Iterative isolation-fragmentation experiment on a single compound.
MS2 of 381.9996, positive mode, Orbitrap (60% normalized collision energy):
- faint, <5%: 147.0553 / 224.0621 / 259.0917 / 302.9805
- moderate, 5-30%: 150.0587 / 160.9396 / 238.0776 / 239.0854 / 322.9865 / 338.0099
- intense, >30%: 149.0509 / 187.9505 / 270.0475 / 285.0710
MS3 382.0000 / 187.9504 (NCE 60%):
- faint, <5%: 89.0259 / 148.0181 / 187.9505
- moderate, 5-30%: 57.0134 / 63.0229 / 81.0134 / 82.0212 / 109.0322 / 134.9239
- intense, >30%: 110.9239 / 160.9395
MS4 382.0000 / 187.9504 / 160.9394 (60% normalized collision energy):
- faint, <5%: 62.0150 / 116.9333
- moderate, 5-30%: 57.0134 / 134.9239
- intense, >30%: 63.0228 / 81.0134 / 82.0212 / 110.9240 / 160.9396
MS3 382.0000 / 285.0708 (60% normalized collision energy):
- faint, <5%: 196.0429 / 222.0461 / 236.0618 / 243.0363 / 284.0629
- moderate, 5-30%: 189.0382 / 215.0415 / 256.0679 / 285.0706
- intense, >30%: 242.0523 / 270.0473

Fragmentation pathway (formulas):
C15H11BrF2N3O2+, minus C9H7FN2O2 gives C6H4BrFN+, minus CHN gives C5H3BrF+
C15H11BrF2N3O2+, minus BrH2O gives C15H9F2N3O+
How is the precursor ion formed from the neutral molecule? [M+H]+
Determine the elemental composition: C15H10BrF2N3O2
Deduced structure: Cn1cnc2c(F)c(Nc3ccc(Br)cc3F)c(C(=O)O)cc21
